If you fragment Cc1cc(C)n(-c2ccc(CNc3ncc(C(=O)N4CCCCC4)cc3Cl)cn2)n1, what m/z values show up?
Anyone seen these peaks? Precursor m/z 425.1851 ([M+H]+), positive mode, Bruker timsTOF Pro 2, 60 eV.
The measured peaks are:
186.103[100]
159.092[64]
143.073[27]
145.077[14]
169.076[11]
118.066[10]
146.084[9]
171.079[6]
131.071[5]
91.055[5]
142.066[4]
157.086[4]
117.057[3]
108.057[3]
184.087[3]
158.091[3]
